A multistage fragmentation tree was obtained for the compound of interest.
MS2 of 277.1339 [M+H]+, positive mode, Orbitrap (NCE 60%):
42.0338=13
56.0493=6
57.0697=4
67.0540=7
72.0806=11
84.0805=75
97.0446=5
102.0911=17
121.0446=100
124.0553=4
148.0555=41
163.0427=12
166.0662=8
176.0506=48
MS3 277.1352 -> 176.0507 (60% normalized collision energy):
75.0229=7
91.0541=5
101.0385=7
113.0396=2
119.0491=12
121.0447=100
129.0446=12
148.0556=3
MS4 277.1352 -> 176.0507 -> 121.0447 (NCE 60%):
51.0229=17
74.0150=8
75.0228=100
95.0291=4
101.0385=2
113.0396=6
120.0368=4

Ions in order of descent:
C15H18FN2O2+ -(C5H11NO)-> C10H7FNO+ -(C2HNO)-> C8H6F+
Q: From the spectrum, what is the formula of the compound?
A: C15H17FN2O2
Q: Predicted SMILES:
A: Cc1cc(F)cc2[nH]c(C(=O)NC3(CCO)CC3)cc12
